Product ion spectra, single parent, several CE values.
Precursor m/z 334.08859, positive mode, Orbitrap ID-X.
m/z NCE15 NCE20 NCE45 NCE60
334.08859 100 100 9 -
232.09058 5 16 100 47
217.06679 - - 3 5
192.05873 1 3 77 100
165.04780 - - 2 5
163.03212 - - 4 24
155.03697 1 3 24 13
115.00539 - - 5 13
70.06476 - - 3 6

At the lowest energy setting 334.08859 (C15H17ClN5S+) is the base peak; at the highest, 192.05873 (C9H10N3S+) is.
{"adduct": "[M+H]+", "fragments": "232.09058 C12H14N3S+, 192.05873 C9H10N3S+, 163.03212 C8H7N2S+, 155.03697 C7H8ClN2+, 115.00539 C4H4ClN2+", "formula": "C15H16ClN5S", "smiles": "Cc1sc2ncnc(N3CC(Cn4cc(Cl)cn4)C3)c2c1C"}
